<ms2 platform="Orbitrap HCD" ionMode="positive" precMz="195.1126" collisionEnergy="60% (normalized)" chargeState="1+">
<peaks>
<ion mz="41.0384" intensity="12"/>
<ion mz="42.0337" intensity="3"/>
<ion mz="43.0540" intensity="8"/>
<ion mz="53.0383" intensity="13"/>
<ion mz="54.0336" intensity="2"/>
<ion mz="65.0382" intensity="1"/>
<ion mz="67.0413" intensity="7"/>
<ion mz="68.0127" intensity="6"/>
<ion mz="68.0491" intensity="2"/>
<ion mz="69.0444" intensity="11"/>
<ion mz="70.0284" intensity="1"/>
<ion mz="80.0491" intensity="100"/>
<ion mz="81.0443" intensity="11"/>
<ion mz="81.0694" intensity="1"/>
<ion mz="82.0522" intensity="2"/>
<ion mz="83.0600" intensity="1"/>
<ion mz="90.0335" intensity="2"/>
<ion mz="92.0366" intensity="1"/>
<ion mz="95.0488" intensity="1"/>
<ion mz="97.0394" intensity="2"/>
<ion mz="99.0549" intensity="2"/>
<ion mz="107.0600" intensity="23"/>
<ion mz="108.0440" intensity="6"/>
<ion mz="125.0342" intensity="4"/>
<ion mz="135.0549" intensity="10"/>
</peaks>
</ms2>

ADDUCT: [M+H]+
FORMULA: C10H14N2O2
SMILES: C1(c2c(C(=O)O)cnn2C(C)C)CC1
